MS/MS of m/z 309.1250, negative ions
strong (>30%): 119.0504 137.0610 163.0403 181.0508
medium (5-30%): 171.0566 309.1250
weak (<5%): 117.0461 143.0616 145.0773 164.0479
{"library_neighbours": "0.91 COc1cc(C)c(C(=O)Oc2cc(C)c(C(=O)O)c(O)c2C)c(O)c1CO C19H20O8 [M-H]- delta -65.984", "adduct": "[M-H]-", "candidate_formulas": "C18H18N2O3 (+1.7 ppm), C16H20F2N2S (+2.4 ppm), C10H22N4O5S (+3.8 ppm), C13H19ClN6O (+4.5 ppm); 20 CHNOPSFCl formulas within 5 ppm", "formula": "C18H18N2O3", "precursor_ion": "C18H17N2O3-", "class": "Organic oxygen compounds / Organooxygen compounds", "smiles": "CCc1cc(C(=O)Cc2nc3ccccc3n2C)c(O)cc1O", "instrument": "Orbitrap ID-X", "collision_energy": "NCE 45%"}
